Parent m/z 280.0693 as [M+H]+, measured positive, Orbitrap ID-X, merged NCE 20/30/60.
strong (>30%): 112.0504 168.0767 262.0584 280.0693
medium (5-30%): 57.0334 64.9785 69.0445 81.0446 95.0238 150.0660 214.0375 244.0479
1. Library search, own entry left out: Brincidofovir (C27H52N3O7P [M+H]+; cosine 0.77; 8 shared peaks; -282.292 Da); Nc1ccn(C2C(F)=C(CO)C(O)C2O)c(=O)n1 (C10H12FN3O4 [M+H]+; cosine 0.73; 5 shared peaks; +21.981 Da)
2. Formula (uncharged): C8H14N3O6P
3. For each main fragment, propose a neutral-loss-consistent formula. 262.0584 C8H13N3O5P+; 244.0479 C8H11N3O4P+; 168.0767 C7H10N3O2+; 112.0504 C4H6N3O+; 95.0238 C4H3N2O+; 81.0446 C4H5N2+; 64.9785 H2O2P+; 57.0334 C3H5O+
4. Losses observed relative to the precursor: H2O (water) to 262.0584; H4O2 (two waters) to 244.0479
5. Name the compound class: Diazines / Pyrimidines and pyrimidine derivatives
6. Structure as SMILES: Nc1ccn(CC(CO)OCP(=O)(O)O)c(=O)n1
7. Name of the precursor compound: Cidofovir
